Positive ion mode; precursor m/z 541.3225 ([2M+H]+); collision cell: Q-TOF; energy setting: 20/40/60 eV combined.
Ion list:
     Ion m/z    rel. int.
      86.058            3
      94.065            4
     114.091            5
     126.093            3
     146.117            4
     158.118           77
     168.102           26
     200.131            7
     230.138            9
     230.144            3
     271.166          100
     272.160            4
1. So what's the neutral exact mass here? 270.1580
2. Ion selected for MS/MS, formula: C26H45N4O8+
3. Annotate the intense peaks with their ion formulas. 271.166 C13H23N2O4+; 168.102 C9H14NO2+; 158.118 C8H16NO2+; 146.117 C7H16NO2+; 114.091 C6H12NO+; 94.065 C6H8N+
4. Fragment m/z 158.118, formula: C8H16NO2+
5. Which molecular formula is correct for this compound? C13H22N2O4
6. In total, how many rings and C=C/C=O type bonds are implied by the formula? 4
7. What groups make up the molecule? amide; methoxy; pyrrolidine
8. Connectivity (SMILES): COCC1CC(OC)CN1C(=O)C1CN(C(C)=O)C1
